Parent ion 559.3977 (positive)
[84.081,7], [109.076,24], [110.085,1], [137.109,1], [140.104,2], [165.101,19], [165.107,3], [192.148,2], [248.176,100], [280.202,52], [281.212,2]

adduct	[2M+H]+
neutral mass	279.1947
formula	C15H25N3O2
precursor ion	C30H51N6O4+
fragments	280.202 C15H26N3O2+; 248.176 C14H22N3O+; 165.101 C9H13N2O+; 109.076 C6H9N2+; 84.081 C5H10N+
groups	amide, methoxy, pyrazole
smiles	COC1(CNC(=O)C(C)Cc2c(C)n[nH]c2C)CCC1
instrument	Bruker timsTOF Pro 2
collision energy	40 eV
ccs	236.8
